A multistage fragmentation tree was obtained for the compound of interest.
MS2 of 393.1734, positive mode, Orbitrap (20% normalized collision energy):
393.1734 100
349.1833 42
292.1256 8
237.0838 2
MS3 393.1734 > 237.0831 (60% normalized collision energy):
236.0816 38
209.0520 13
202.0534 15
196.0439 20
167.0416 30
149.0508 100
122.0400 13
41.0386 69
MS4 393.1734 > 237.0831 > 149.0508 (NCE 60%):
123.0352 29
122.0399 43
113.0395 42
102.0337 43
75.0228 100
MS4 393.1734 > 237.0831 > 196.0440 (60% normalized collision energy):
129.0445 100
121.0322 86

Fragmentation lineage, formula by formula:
C19H23F2N4O3+ -(C7H12N2O2)-> C12H11F2N2O+ -(C3H5)-> C9H6F2N2O+
adduct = [M+H]+
formula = C19H22F2N4O3
class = Quinoline carboxylic acids
smiles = CC1CN(c2c(F)c(N)c3c(=O)c(C(=O)O)cn(C4CC4)c3c2F)CC(C)N1
name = sparfloxacin
